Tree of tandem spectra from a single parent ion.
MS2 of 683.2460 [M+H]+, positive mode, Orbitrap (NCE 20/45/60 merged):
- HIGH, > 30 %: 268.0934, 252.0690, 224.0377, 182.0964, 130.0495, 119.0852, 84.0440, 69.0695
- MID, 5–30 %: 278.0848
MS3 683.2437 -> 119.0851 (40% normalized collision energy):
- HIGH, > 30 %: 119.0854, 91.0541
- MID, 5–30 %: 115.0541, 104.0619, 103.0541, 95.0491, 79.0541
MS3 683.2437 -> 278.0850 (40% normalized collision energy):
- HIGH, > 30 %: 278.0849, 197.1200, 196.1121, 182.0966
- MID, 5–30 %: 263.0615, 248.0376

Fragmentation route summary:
C35H43N2O8S2+ -(C26H32N2O8S2)-> C9H11+
C35H43N2O8S2+ -(C21H27NO5S)-> C14H16NO3S+
{"formula": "C35H42N2O8S2", "smiles": "CCN1C(=CC=CC=CC=CC2=[N+](CCCCCC(=O)O)c3ccc(S(=O)(=O)O)cc3C2(C)C)C(C)(C)c2cc(S(=O)(=O)[O-])ccc21"}
